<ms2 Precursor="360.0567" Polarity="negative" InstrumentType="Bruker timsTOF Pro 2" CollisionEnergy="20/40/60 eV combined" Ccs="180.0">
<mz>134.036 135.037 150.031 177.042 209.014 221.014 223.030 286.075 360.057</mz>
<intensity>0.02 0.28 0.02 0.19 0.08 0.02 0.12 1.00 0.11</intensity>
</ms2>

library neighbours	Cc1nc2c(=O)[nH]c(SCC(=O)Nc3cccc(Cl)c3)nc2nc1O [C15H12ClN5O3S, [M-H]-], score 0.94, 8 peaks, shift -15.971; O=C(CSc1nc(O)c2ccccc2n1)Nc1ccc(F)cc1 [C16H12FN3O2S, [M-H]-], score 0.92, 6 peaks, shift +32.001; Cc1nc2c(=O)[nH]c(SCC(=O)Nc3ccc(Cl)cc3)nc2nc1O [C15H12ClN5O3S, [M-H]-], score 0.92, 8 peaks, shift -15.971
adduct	[M-H]-
neutral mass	361.0645
candidate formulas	C15H12FN5O3S (-1.4 ppm), C12H10F3N5O5 (+1.6 ppm), C18H11N5O2S (+1.7 ppm), C15H9F2N5O4 (+4.8 ppm); 123 CHNOPSFCl formulas within 10 ppm
formula	C15H12FN5O3S
fragments	223.030 C8H7N4O2S-; 209.014 C7H5N4O2S-; 177.042 C7H5N4O2-
rdbe	12
name	N-(4-fluorophenyl)-2-[(7-hydroxy-6-methyl-4-oxo-3,4-dihydropteridin-2-yl)sulfanyl]acetamide
smiles	Cc1nc2c(=O)[nH]c(SCC(=O)Nc3ccc(F)cc3)nc2nc1O
